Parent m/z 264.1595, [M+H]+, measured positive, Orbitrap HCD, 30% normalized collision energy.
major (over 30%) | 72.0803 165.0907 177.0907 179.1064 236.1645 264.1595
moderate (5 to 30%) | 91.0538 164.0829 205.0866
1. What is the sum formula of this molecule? C15H21NO3
2. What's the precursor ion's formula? C15H22NO3+
3. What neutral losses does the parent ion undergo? CO (carbon monoxide) to 236.1645
4. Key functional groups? lactam, methoxy, benzene ring
5. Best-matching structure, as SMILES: CCCN1CCc2cc(OC)c(OC)cc2CC1=O
